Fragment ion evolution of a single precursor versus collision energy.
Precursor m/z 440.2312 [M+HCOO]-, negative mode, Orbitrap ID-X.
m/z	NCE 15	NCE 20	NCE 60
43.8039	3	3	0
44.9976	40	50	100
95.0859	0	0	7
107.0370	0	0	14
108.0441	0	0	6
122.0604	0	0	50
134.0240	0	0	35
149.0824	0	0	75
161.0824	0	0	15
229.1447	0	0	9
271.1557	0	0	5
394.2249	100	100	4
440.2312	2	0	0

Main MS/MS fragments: 394.2249 C22H28N5O2-, 107.0370 C4H3N4-. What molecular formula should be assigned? C22H29N5O2. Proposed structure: COc1cccc(NC(=O)CCC2CCN(c3cc(NC4CC4)ncn3)CC2)c1. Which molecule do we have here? 3-{1-[6-(cyclopropylamino)pyrimidin-4-yl]piperidin-4-yl}-N-(3-methoxyphenyl)propanamide.
